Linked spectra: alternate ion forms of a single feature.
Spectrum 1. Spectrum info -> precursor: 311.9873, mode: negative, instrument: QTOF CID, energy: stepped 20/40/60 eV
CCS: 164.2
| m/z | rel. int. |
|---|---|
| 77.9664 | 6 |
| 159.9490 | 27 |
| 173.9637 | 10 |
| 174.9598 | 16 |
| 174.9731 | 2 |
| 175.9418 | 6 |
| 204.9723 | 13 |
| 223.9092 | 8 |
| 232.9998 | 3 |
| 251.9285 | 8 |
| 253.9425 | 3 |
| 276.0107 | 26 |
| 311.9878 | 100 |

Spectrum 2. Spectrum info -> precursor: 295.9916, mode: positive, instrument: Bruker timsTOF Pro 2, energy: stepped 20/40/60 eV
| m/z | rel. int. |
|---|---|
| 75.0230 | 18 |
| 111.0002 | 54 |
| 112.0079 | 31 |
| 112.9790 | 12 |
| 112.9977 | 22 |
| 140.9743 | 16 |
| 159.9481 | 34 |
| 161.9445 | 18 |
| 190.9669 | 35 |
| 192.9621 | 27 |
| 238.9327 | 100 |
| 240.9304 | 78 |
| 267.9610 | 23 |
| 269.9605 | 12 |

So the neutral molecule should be 312.9946 from 311.9873 as [M-H]-, 312.9949 from 295.9916 as [M+H-H2O]+.
- Predicted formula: C10H13Cl2NO4S
- Peak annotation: from the [M+H-H2O]+ precursor, 267.9610 C8H8Cl2NO3S+; 238.9327 C7H5Cl2O3S+; 159.9481 C6H2Cl2O+; 111.0002 C6H4Cl+
- Please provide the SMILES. COc1c(S(=O)(=O)NCC(C)O)ccc(Cl)c1Cl
